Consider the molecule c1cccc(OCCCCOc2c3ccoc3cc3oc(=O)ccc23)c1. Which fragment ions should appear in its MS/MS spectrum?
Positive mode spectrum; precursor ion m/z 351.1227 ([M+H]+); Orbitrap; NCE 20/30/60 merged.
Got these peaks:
55.0541 8
77.0385 6
79.0540 24
95.0490 28
107.0490 74
147.0441 8
149.0961 100
203.0342 6
